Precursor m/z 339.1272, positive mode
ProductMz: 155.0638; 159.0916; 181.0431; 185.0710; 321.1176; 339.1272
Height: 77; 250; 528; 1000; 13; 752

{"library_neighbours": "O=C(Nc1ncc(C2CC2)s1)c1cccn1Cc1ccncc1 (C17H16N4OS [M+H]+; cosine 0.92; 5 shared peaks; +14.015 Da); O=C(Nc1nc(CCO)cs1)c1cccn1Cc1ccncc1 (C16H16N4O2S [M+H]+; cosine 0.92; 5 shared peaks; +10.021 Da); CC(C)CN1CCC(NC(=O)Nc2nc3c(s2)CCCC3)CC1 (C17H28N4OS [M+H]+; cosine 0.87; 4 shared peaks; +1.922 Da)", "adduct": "[M+H]+", "candidate_formulas": "C18H18N4OS (-0.6 ppm), C13H22O10 (-4.1 ppm), C16H25Cl2FO2 (-4.9 ppm); 36 CHNOPSFCl formulas within 5 ppm", "formula": "C18H18N4OS", "rdbe": "12", "smiles": "O=C(Nc1nc2c(s1)CCCC2)c1cccn1Cc1ccncc1", "instrument": "Orbitrap ID-X", "collision_energy": "20% (normalized)"}
